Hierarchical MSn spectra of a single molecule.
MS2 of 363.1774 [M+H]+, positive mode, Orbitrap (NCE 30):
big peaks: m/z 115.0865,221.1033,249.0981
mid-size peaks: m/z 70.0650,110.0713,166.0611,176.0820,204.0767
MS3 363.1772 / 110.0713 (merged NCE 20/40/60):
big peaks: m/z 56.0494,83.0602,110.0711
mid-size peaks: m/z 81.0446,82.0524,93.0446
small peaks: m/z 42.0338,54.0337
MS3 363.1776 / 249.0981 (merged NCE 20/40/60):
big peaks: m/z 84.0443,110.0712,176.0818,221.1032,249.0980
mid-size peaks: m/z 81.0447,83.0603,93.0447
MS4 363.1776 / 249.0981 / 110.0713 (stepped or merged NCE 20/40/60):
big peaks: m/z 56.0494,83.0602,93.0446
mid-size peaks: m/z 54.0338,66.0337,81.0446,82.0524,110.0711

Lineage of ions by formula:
C16H23N6O4+, minus C11H15N3O4 gives C5H8N3+
C16H23N6O4+, minus C5H10N2O gives C11H13N4O3+, minus C6H5NO3 gives C5H8N3+
Formula	C16H22N6O4
Name	protirelin
Smiles	N1C(=O)CCC1C(=O)NC(Cc1cnc[nH]1)C(=O)N1CCCC1C(N)=O
